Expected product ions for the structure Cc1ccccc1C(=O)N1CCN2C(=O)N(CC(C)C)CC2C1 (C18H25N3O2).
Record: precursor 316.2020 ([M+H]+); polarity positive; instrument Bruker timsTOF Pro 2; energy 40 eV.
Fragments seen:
91.0545 : 58.1
119.0497 : 100.0
188.0352 : 3.1
